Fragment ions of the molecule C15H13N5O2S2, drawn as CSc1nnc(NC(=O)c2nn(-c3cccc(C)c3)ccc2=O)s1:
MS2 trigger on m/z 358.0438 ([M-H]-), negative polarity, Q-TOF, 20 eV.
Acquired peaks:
- s (30-100%): 158.062,253.073,358.043 [C15H12N5O2S2-]
- m (5-30%): 185.072 [C11H9N2O-],198.976
